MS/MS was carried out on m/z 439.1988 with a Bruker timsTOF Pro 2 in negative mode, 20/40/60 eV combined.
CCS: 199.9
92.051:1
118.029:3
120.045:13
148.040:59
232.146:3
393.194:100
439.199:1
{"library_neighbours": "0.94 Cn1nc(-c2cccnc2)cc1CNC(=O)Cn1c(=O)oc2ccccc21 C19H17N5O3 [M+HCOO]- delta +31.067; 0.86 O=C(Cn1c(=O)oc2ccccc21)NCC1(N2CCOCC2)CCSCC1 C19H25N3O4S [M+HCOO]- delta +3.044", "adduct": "[M+HCOO]-", "candidate_formulas": "C22H26N4O3 (+0.3 ppm), C15H23FN10O2 (+4.2 ppm), C12H24F6N8 (-5.6 ppm), C13H29F3N4O6 (-8.4 ppm); 72 CHNOPSFCl formulas within 10 ppm", "formula": "C22H26N4O3", "precursor_ion": "C23H27N4O5-", "fragments": "393.194 C22H25N4O3-, 148.040 C8H6NO2-, 120.045 C7H6NO-", "rdbe": "12", "groups": "amide, lactam, benzene ring, pyridine, piperidine", "smiles": "O=C(CCN1C(=O)COc2ccccc21)NCc1ccnc(N2CCCCC2)c1", "name": "3-(3-oxo-3,4-dihydro-2H-1,4-benzoxazin-4-yl)-N-{[2-(piperidin-1-yl)pyridin-4-yl]methyl}propanamide"}
